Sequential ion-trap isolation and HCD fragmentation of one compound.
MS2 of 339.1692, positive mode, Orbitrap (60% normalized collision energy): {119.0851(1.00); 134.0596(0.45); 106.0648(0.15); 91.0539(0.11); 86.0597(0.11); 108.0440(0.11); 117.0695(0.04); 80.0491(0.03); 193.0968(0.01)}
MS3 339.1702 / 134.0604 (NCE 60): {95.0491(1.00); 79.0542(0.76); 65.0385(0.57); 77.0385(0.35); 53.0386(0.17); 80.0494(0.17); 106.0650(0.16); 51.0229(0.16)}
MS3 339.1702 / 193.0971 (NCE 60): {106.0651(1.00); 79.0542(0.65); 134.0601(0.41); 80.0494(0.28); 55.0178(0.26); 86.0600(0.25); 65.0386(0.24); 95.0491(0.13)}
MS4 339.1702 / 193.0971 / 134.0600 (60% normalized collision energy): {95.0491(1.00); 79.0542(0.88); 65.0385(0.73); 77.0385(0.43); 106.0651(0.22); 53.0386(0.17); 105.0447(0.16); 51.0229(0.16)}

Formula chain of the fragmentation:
C20H23N2O3+, minus C12H15NO2 gives C8H8NO+
C20H23N2O3+, minus C10H10O gives C10H13N2O2+, minus C2H5NO gives C8H8NO+
{"adduct": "[M+H]+", "formula": "C20H22N2O3", "smiles": "CNC(=O)C1CN(C(=O)Cc2cc(C)ccc2C)c2ccccc2O1"}
